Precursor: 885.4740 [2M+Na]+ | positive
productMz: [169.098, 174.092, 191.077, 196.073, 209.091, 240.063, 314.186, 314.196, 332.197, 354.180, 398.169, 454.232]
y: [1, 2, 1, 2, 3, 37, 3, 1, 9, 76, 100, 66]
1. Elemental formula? C23H33N3O5
2. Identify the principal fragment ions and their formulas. 454.232 C23H33N3NaO5+, 398.169 C19H25N3NaO5+, 354.180 C18H25N3NaO3+, 332.197 C18H26N3O3+, 314.186 C18H24N3O2+, 240.063 C12H11NNaO3+, 209.091 C10H13N2O3+
3. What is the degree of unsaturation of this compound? 9
4. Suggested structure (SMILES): CC(C)(C)OC(=O)N1CCCCC1CNC(=O)C(=O)N1CCc2ccccc2C1CO
5. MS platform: Bruker timsTOF Pro 2
6. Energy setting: 60 eV
7. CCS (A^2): 291.3
